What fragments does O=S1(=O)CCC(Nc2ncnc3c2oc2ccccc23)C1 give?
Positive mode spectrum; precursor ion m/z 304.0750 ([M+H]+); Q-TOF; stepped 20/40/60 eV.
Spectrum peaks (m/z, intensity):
130.0658(3) 132.0457(5) 158.0610(4) 159.0566(5) 169.0409(3)[C10H5N2O+] 170.0482(2)[C10H6N2O+] 185.0717(19) 186.0678(18)[C10H8N3O+] 212.0825(43)[C12H10N3O+] 304.0760(100)[C14H14N3O3S+]
Collision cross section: 169.6
